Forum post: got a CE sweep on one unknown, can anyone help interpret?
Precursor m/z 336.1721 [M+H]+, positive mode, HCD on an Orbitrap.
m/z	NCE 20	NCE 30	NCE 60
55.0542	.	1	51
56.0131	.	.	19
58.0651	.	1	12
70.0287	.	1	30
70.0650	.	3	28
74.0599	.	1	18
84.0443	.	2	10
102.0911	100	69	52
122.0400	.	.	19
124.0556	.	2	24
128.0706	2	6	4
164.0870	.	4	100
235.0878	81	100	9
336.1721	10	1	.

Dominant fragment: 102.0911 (C5H12NO+) at low energy, 164.0870 (C10H11FN+) at high energy.
Exercise: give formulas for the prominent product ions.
235.0878 C12H12FN2O2+; 164.0870 C10H11FN+; 124.0556 C7H7FN+; 122.0400 C7H5FN+; 102.0911 C5H12NO+; 74.0599 C3H8NO+; 70.0650 C4H8N+; 70.0287 C3H4NO+
Anyone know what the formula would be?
C17H22FN3O3
Any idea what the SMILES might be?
O=C(NC1CCCN(c2ccccc2F)C1=O)N1CCCOCC1
